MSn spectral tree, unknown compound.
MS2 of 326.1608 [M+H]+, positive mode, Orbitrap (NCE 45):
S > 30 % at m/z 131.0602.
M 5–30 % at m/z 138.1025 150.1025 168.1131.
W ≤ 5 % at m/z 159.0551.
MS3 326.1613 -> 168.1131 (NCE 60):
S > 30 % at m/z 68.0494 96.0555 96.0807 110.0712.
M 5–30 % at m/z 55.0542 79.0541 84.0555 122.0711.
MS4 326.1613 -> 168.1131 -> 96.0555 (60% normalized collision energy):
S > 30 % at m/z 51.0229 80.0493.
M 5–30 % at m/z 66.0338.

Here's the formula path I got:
C17H20N5O2+ -(C9H6N2O)-> C8H14N3O+ -(C4H8O)-> C4H6N3+
FORMULA: C17H19N5O2
SMILES: n1[nH]c(C2CCOCC2)cc1NC(=O)Cc1ccc2cn[nH]c2c1
